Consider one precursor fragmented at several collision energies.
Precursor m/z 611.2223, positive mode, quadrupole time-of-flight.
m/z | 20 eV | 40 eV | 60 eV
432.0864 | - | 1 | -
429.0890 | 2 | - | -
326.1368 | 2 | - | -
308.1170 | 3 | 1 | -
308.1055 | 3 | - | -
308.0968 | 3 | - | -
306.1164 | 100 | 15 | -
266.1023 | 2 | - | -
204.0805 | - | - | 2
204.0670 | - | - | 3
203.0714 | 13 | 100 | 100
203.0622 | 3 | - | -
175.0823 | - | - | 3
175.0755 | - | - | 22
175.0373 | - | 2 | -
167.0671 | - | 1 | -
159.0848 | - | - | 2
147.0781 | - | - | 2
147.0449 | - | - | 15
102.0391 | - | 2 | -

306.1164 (C16H20NO3S+) rules the low-energy spectrum, and 203.0714 (C12H11O3+) rules the high-energy one.
{"adduct": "[2M+H]+", "fragments": "306.1164 C16H20NO3S+; 203.0714 C12H11O3+; 175.0755 C11H11O2+; 147.0449 C9H7O2+", "formula": "C16H19NO3S", "smiles": "CCOc1ccc2c(c1)C=C(C(=O)N1CCSCC1)CO2"}
